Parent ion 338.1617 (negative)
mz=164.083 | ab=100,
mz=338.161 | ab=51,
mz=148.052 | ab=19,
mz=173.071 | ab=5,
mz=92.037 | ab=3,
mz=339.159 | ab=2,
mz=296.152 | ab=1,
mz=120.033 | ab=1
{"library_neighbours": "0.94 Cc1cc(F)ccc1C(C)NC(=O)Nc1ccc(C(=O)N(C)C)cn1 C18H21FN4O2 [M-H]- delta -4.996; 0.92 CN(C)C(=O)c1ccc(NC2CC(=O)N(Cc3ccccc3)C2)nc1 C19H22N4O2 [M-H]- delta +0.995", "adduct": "[M-H]-", "neutral_mass": "339.1695", "candidate_formulas": "C14H26FNO7 (-1.0 ppm), C10H22F5N5O2 (-1.1 ppm), C18H21N5O2 (-1.6 ppm), C11H26N5O5P (+5.4 ppm); 31 CHNOPSFCl formulas within 10 ppm", "formula": "C18H21N5O2", "precursor_ion": "C18H20N5O2-", "smiles": "CN(C)C(=O)c1ccc(NC2CC(=O)N(C)C2c2cccnc2)nc1", "instrument": "Bruker timsTOF Pro 2", "collision_energy": "stepped 20/40/60 eV", "ccs": "187.8"}
